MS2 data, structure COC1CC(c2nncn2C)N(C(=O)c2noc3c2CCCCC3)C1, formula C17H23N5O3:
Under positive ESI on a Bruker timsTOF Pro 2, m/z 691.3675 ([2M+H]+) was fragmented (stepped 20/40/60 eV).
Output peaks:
136.0760 : 22, 164.0714 : 28, 247.1192 : 38, 263.1394 : 89, 346.1886 : 999
CCS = 257.3
